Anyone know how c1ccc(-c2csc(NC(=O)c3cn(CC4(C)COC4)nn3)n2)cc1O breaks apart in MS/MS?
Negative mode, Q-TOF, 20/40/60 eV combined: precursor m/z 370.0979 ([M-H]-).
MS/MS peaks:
> 30 %: [191.0285 [C9H7N2OS-]	164.0178]
5–30 %: [215.0283	190.0209 [C7H4N5S-]	370.0974 [C17H16N5O3S-]	284.0860	342.0923	189.0128 [C9H5N2OS-]	176.0174 [C9H6NOS-]	118.0299]
≤ 5 %: [149.0065	143.0256	198.0673	229.0314	314.0966]
Collision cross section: 201.4
